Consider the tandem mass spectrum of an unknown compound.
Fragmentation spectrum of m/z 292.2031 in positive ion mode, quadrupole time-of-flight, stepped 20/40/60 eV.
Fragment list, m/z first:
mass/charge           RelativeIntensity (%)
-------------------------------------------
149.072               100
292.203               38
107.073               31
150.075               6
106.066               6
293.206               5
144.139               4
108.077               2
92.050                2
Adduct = [M+H]+
Formula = C16H25N3O2
Smiles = Cc1ccc(CNC(=O)N2CCOCC2CC(C)C)cn1
